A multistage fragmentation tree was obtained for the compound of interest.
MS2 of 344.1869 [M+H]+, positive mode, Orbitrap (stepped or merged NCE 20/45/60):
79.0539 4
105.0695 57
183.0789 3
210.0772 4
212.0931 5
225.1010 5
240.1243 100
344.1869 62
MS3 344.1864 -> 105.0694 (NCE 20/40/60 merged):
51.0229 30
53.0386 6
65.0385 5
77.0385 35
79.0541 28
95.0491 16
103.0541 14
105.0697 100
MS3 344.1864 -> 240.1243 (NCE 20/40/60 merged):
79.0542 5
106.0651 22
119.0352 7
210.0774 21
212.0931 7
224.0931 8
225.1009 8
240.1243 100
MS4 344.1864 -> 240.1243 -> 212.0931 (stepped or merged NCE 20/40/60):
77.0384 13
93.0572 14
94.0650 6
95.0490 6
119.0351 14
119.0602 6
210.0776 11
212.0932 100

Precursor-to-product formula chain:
C21H22N5+ -(C13H13N5)-> C8H9+
C21H22N5+ -(C8H8)-> C13H14N5+ -(C2H4)-> C11H10N5+
What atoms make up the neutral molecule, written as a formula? C21H21N5. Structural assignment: CCc1ccc(Nc2ncnc3c2cnn3Cc2ccc(C)cc2)cc1.
